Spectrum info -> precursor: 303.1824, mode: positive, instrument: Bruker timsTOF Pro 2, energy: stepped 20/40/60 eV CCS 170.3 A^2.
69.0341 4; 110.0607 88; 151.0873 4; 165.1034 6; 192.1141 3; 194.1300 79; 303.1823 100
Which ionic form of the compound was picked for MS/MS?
[M+H]+
Candidate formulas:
C9H22N10S (+0.5 ppm), C16H22N4O2 (+2.8 ppm), C15H27ClN2O2 (-3.3 ppm), C16H30OS2 (+4.4 ppm), C11H20F2N8 (-9.2 ppm); 17 CHNOPSFCl formulas within 10 ppm
Give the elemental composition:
C16H22N4O2
Which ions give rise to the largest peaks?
194.1300 C10H16N3O+, 165.1034 C9H13N2O+, 110.0607 C6H8NO+
What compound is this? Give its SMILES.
Cc1nc(CN2CC3CCCC3(c3nnc(C)o3)C2)c(C)o1
